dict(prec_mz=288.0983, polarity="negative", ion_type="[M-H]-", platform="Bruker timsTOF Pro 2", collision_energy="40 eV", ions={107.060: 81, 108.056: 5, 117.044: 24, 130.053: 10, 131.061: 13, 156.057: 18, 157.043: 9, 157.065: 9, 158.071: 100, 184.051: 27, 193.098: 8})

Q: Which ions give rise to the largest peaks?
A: 184.051 C10H6N3O-, 158.071 C9H8N3-, 156.057 C9H6N3-
Q: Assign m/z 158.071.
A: C9H8N3-
Q: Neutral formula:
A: C14H15N3O4
Q: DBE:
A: 9
Q: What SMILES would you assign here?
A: CCOCC(=O)Nc1cccc(-n2ccc(C(=O)O)n2)c1
